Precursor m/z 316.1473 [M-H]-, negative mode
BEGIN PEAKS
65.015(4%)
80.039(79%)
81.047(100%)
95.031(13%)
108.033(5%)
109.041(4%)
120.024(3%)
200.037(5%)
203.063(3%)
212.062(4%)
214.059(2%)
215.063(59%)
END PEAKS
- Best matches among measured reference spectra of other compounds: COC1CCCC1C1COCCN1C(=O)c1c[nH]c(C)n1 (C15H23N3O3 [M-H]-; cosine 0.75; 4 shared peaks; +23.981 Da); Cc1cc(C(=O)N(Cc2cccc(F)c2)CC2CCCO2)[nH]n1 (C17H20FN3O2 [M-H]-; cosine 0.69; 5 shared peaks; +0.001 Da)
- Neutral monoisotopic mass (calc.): 317.1540
- Possible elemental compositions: C17H20FN3O2 (+2.0 ppm), C12H21ClFN7 (+4.7 ppm), C11H25ClFN3O4 (+8.9 ppm); 29 CHNOPSFCl formulas within 10 ppm
- State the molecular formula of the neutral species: C17H20FN3O2
- Key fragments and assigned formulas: 215.063 C12H8FN2O-, 212.062 C12H7FN3-, 203.063 C11H8FN2O-, 120.024 C7H3FN-, 108.033 C5H4N2O-, 95.031 C6H4F-, 65.015 C3HN2-
- Tentative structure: Cc1nc(C(=O)N(Cc2ccc(F)cc2)C2CCOCC2)c[nH]1
- MS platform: Bruker timsTOF Pro 2
- Collision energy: 60 eV
- Collision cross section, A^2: 178.1
